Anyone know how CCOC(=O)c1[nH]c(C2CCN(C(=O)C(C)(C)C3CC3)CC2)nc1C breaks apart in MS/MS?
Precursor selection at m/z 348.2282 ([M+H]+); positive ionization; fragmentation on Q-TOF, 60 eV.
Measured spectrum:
strong (>30%): 136.088 147.093 [C9H11N2+] 164.083 175.088 [C10H11N2O+] 190.098 [C10H12N3O+] 192.114 [C10H14N3O+]
medium (5-30%): 82.065 [C5H8N+] 83.086 [C6H11+] 92.050 [C6H6N+] 94.066 [C6H8N+] 132.069 [C8H8N2+] 135.057 [C7H7N2O+] 135.093 [C8H11N2+] 147.057 [C8H7N2O+] 149.073 [C8H9N2O+] 218.094 [C11H12N3O2+]
